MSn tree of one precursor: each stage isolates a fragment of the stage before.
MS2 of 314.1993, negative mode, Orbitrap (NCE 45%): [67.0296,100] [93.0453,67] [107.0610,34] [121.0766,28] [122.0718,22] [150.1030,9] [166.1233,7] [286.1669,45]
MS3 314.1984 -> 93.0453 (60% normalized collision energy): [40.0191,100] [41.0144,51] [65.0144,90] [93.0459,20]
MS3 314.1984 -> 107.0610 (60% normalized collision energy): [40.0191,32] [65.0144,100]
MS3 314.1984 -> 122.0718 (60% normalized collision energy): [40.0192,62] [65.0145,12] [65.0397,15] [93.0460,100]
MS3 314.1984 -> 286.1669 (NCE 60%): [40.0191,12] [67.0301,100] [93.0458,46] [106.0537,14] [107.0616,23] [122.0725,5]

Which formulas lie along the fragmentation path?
C17H24N5O- -(C12H19N3O)-> C5H5N2-
C17H24N5O- -(C11H17N3O)-> C6H7N2-
C17H24N5O- -(C11H16N2O)-> C6H8N3-
C17H24N5O- -(C2H4)-> C15H20N5O-
Question: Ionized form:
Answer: [M-H]-
Question: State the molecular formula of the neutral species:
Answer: C17H25N5O
Question: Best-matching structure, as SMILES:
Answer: C(NC1CC(Cn2cccn2)CC1O)c1cc(C2CCC2)[nH]n1
